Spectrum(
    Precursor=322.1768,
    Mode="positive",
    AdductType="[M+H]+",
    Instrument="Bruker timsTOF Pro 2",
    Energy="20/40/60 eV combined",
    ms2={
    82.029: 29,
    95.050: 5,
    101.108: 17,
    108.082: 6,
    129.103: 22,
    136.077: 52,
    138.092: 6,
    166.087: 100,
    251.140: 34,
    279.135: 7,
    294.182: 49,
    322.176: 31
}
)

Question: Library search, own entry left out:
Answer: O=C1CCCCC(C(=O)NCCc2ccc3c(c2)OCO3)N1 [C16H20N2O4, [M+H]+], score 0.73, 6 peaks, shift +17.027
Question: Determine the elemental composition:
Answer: C16H23N3O4
Question: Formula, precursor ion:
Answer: C16H24N3O4+
Question: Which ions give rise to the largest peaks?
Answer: 294.182 C15H24N3O3+; 279.135 C14H19N2O4+; 251.140 C13H19N2O3+; 166.087 C9H12NO2+; 136.077 C8H10NO+; 129.103 C6H13N2O+; 101.108 C5H13N2+; 82.029 C4H4NO+
Question: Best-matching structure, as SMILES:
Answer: C1(C(=O)N2CCCNC(=O)C2C)(c2cc(C)no2)CCOCC1
Question: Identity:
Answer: 3-methyl-4-[4-(3-methyl-1,2-oxazol-5-yl)oxane-4-carbonyl]-1,4-diazepan-2-one
